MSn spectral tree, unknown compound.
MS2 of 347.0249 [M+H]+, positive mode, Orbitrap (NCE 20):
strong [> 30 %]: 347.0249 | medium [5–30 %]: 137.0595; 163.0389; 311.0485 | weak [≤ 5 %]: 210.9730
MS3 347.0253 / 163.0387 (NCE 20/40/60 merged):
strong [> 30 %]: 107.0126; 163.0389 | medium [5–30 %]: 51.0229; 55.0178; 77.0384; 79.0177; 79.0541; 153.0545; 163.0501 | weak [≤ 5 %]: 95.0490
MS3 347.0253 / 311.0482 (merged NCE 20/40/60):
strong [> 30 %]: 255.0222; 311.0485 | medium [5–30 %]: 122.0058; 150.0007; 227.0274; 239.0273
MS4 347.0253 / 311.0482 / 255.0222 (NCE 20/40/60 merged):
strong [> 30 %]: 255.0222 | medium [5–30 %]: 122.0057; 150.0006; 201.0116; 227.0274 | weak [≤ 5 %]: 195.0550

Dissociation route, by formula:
C16H12ClN2O3S+, minus C7H5ClN2S gives C9H7O3+
C16H12ClN2O3S+, minus ClH gives C16H11N2O3S+, minus C3H4O gives C13H7N2O2S+
Formula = C16H11ClN2O3S
Smiles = O=C(Nc1ccc(Cl)c2ncsc12)c1ccc2c(c1)OCCO2
